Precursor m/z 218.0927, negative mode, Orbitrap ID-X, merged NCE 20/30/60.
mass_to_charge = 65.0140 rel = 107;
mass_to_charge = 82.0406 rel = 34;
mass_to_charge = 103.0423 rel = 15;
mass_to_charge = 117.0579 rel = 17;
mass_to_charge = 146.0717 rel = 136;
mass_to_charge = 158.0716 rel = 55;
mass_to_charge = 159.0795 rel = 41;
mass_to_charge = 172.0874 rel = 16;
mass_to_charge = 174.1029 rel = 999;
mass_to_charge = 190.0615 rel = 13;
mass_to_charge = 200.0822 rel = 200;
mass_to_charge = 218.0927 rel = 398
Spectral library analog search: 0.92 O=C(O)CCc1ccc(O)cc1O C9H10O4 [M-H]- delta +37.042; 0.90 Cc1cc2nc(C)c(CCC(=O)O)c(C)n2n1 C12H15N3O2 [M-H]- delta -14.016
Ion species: [M-H]-
Formula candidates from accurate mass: C6H14ClN7 (+0.3 ppm), C6H13F4N3O (+2.3 ppm), C11H13N3O2 (-3.7 ppm)
Give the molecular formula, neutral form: C11H13N3O2
Which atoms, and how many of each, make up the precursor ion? C11H12N3O2-
Functional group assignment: carboxylic acid, pyrazole, pyrimidine
Proposed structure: Cc1nc2ccnn2c(C)c1CCC(=O)O
